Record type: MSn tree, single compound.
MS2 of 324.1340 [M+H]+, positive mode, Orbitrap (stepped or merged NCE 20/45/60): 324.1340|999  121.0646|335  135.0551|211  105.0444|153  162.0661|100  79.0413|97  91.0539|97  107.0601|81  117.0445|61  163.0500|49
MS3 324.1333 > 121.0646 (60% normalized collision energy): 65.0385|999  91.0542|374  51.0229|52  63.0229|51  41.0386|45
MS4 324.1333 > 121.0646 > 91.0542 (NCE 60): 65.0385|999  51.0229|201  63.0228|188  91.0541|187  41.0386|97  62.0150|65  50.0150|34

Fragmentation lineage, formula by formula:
C18H18N3O3+ -(C10H9N3O2)-> C8H9O+ -(CH2O)-> C7H7+
Formula: C18H17N3O3
Smiles: COc1ccccc1CCC(=O)Nc1cc(-c2cccnc2)no1
Name: 3-(2-METHOXYPHENYL)-N-[3-(PYRIDIN-3-YL)-1,2-OXAZOL-5-YL]PROPANAMIDE
